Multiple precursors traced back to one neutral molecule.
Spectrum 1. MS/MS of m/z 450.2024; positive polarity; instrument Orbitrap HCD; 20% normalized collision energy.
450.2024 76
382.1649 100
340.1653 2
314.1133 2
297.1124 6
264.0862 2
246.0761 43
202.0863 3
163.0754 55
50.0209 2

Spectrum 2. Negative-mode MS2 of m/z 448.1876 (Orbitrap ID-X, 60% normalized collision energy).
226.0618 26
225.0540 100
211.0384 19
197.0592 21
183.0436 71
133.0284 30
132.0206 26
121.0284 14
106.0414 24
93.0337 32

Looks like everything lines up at 449.1951 from 450.2024 as [M+H]+; 449.1949 from 448.1876 as [M-H]- neutral.
1. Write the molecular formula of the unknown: C25H27N3O5
2. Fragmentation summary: from the [M+H]+ precursor, 382.1649 C22H24NO5+; 297.1124 C18H17O4+; 246.0761 C13H12NO4+; 163.0754 C10H11O2+
3. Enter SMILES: CCCOc1ccc(C(O)=C2C(=O)C(=O)N(CCCn3ccnc3)C2c2ccc(C)o2)cc1
